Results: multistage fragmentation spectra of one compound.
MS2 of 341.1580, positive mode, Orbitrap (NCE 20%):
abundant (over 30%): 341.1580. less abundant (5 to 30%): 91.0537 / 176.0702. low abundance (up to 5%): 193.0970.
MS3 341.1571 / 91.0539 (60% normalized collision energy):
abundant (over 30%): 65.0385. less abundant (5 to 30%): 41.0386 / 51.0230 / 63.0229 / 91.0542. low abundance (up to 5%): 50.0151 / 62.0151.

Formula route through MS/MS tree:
C16H20F3N4O+, minus C9H13F3N4O gives C7H7+
{"adduct": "[M+H]+", "formula": "C16H19F3N4O", "smiles": "Cn1c(C(F)(F)F)nn(C2CCN(Cc3ccccc3)CC2)c1=O"}
